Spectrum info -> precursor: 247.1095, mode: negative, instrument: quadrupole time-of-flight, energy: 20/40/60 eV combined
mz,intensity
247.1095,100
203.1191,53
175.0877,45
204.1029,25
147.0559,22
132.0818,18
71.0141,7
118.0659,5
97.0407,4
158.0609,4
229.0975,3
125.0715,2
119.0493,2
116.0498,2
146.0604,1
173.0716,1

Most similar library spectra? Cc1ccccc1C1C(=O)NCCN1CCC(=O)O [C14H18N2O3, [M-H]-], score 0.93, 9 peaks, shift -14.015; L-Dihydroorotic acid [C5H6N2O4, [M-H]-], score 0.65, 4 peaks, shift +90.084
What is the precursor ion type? [M-H]-
What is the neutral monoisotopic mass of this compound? 248.1161
Molecular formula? C13H16N2O3
Peak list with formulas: 204.1029 C12H14NO2-; 203.1191 C12H15N2O-; 175.0877 C10H11N2O-
What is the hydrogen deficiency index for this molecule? 7
Functional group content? carboxylic acid; lactam; tertiary amine; benzene ring; piperazine
Tentative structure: c1ccccc1C1C(=O)NCCN1CCC(=O)O
Proper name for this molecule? 3-(3-oxo-2-phenylpiperazin-1-yl)propanoic acid
